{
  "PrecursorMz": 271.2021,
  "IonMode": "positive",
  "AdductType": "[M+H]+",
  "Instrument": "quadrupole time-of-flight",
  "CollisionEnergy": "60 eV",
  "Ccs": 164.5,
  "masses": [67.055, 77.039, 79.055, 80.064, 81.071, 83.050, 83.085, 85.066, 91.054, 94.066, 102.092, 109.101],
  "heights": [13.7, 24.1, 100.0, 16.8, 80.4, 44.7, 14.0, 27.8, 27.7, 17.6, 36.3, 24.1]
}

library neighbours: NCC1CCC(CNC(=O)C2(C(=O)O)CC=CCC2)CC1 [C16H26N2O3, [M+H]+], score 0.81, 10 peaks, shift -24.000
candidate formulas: C14H26N2O3 (+1.8 ppm), C12H23FN6 (-7.4 ppm), C7H23FN8O2 (+7.5 ppm), C14H26F4 (-8.3 ppm)
formula: C14H26N2O3
fragments: 83.050 C5H7O+, 81.071 C6H9+, 79.055 C6H7+
smiles: CC(C)C1OCCC1CNC(=O)NCC1CCOC1
